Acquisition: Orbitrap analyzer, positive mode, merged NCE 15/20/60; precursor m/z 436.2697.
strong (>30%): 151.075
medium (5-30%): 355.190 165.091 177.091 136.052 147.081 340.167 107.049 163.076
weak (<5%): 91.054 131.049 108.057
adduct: [M+NH4]+
neutral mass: 418.2355
precursor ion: C24H38NO6+
fragments: 355.190 C22H27O4+; 177.091 C11H13O2+; 165.091 C10H13O2+; 151.075 C9H11O2+; 136.052 C8H8O2+
diagnostic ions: 107.049 = hydroxybenzyl; 91.054 = benzyl/tropylium
formula: C24H34O6
rdbe: 8
class: Lignans, neolignans and related compounds > Dibenzylbutane lignans
np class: Shikimates and Phenylpropanoids; Lignans; Dibenzylbutane lignans
groups: methoxy, benzene ring
name: Phyllanthin
smiles: COCC(Cc1ccc(OC)c(OC)c1)C(COC)Cc1ccc(OC)c(OC)c1
